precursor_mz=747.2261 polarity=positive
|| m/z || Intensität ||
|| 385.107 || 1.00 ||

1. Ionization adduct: [2M+Na]+
2. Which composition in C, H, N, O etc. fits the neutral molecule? C20H15FN4O2
3. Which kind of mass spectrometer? Bruker timsTOF Pro 2
4. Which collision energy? stepped 20/40/60 eV
5. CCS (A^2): 277.7
